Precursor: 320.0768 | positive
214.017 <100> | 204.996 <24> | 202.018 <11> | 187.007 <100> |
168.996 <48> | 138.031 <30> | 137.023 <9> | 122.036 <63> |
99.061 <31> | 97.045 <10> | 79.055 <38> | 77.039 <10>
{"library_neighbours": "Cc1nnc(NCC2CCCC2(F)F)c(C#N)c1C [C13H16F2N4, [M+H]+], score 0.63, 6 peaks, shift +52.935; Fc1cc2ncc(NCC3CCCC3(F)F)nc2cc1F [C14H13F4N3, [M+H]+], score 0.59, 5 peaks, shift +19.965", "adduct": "[M+H-H2O]+", "formula": "C13H17F2NO5S", "fragments": "214.017 C8H8NO4S+; 187.007 C7H7O4S+; 122.036 C7H6O2+", "name": "4-{[(2,2-difluorocyclopentyl)methyl]sulfamoyl}-2,5-dimethylfuran-3-carboxylic acid", "smiles": "Cc1oc(C)c(S(=O)(=O)NCC2CCCC2(F)F)c1C(=O)O", "instrument": "Bruker timsTOF Pro 2", "collision_energy": "40 eV", "ccs": "169.6"}
